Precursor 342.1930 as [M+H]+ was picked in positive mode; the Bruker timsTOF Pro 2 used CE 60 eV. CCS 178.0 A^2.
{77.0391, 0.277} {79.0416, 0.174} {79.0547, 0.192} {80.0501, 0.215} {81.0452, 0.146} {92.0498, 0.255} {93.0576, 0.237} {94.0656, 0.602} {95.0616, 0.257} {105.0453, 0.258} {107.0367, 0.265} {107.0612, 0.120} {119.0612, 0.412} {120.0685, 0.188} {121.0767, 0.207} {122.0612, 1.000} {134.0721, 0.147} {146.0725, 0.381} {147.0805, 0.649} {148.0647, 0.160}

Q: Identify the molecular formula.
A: C18H23N5O2
Q: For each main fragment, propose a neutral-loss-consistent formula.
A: 146.0725 C8H8N3+, 122.0612 C7H8NO+, 119.0612 C7H7N2+, 105.0453 C6H5N2+, 95.0616 C5H7N2+, 94.0656 C6H8N+, 92.0498 C6H6N+, 77.0391 C6H5+
Q: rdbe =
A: 10
Q: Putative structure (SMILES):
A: COc1cccc(CNC2CC(=O)N(C3CC3)C2c2ccnn2C)n1
